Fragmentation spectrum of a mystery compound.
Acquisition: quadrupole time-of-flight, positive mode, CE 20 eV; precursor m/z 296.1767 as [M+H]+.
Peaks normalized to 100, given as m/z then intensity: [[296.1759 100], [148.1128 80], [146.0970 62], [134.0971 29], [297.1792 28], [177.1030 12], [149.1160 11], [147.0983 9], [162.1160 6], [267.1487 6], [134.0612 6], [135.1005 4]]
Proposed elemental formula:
C18H21N3O
Structural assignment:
CN1CCN(Cc2cccc(C(N)=O)c2)Cc2ccccc21
